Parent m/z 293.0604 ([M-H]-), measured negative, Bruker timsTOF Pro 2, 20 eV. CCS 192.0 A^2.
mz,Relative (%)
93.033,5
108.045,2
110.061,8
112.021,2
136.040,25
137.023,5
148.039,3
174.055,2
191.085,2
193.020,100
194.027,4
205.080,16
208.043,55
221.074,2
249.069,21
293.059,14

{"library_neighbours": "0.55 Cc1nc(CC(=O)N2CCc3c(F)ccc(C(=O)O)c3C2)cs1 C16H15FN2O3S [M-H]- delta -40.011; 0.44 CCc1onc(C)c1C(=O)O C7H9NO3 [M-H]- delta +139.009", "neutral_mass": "294.0674", "formula": "C13H14N2O4S", "fragments": "249.069 C12H13N2O2S-; 205.080 C11H13N2S-; 136.040 C7H6NO2-; 110.061 C6H8NO-; 93.033 C6H5O-", "smiles": "Cc1nc(C)c(C(=O)NCc2cc(C(=O)O)c(C)o2)s1", "name": "5-{[(2,4-dimethyl-1,3-thiazol-5-yl)formamido]methyl}-2-methylfuran-3-carboxylic acid"}
